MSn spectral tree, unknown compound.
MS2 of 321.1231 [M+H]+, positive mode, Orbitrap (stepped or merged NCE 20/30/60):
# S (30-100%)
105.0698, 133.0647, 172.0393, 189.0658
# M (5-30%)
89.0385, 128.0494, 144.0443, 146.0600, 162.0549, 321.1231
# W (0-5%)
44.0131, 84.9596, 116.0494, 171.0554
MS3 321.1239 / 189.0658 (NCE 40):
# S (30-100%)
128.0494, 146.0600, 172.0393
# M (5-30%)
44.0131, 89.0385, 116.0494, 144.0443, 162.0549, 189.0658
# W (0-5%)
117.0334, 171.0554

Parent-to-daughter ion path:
C19H17N2O3+, minus C9H8O gives C10H9N2O2+
Assigned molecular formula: C19H16N2O3
Proposed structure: CC1Oc2ccccc2C1NC(=O)c1c[nH]c(=O)c2ccccc12
